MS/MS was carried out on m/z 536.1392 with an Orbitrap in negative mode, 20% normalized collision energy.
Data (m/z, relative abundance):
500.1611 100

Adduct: [M+Cl]-
Neutral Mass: 501.1700
Formula: C28H24FN3O5
Rdbe: 18
Class: Organic oxygen compounds > Organooxygen compounds > Ethers
Smiles: COc1cc2nccc(Oc3ccc(NC(=O)C4(C(=O)Nc5ccc(F)cc5)CC4)cc3)c2cc1OC
Name: Cabozantinib
